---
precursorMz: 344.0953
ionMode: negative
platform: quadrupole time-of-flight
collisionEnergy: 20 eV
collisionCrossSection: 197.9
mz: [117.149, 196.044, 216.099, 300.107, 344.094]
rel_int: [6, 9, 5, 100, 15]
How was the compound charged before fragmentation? [M-H]-. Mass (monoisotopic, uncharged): 345.1035. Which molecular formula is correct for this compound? C18H19NO4S. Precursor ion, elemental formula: C18H18NO4S-. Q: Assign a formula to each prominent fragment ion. 300.107 C17H18NO2S-; 196.044 C9H10NO2S-. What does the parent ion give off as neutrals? CO2 (carbon dioxide) to 300.107. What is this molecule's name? rac-5-({[(1R,2R)-1-(hydroxymethyl)-2-phenylcyclobutyl]methyl}carbamoyl)thiophene-3-carboxylic acid. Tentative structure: O=C(O)c1csc(C(=O)NCC2(CO)CCC2c2ccccc2)c1.
